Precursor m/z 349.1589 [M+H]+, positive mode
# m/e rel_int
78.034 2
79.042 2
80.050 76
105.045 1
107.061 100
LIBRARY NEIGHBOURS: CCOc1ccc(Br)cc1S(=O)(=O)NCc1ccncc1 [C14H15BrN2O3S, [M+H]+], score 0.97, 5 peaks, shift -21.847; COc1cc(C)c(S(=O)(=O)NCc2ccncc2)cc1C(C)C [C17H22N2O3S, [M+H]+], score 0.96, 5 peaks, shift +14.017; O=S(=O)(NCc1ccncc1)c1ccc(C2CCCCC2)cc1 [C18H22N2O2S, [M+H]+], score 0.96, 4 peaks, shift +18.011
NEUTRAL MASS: 348.1508
FORMULA: C18H24N2O3S
RDBE: 8
GROUPS: sulfonamide; benzene ring; pyridine
SMILES: CCOc1cc(C)c(C(C)C)cc1S(=O)(=O)NCc1ccncc1
INSTRUMENT: Bruker timsTOF Pro 2
COLLISION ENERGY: 60 eV
CCS: 194.3
